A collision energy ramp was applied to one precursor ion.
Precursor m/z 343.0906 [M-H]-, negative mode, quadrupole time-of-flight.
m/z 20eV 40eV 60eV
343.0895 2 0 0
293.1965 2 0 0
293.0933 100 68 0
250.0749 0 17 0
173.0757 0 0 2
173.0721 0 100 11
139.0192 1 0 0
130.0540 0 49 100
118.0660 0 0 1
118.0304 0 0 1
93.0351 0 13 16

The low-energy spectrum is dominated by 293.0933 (C17H13N2O3-), the high-energy spectrum by 130.0540 (C8H6N2-).
Question: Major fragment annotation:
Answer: 293.0933 C17H13N2O3-; 250.0749 C15H10N2O2-; 173.0721 C10H9N2O-; 130.0540 C8H6N2-; 93.0351 C6H5O-
Question: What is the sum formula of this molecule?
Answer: C18H14F2N2O3
Question: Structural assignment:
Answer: Cc1ncc(-c2ccc(NC(=O)c3ccccc3OC(F)F)cc2)o1
